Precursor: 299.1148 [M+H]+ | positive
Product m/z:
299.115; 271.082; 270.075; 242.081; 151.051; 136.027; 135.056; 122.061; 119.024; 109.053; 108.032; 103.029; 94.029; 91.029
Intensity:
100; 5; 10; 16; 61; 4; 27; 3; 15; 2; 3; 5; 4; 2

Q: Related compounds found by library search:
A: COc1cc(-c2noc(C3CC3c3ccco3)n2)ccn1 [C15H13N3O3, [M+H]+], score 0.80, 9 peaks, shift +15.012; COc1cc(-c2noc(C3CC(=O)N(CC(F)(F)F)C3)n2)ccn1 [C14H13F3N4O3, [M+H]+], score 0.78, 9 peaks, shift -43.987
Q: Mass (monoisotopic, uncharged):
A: 298.1066
Q: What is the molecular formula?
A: C15H14N4O3
Q: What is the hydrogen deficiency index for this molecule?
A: 11
Q: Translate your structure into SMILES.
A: CCOc1cccnc1-c1nc(-c2ccnc(OC)c2)no1
Q: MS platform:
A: Bruker timsTOF Pro 2
Q: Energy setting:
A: stepped 20/40/60 eV
Q: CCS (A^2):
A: 171.7
